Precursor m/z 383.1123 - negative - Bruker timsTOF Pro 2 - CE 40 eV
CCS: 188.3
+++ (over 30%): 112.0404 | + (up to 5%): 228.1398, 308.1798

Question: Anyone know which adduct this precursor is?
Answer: [M+HCOO]-
Question: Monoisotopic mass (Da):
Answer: 338.1146
Question: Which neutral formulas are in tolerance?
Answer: C21H19FOS (+0.1 ppm), C15H19ClN4O3 (-1.4 ppm), C8H15F5N6O3 (+4.5 ppm); 77 CHNOPSFCl formulas within 10 ppm
Question: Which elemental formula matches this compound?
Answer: C15H19ClN4O3
Question: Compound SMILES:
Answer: Clc1cc(C(=O)N2CC(N3CC(C(=O)NC)CC3=O)C2)n(C)c1
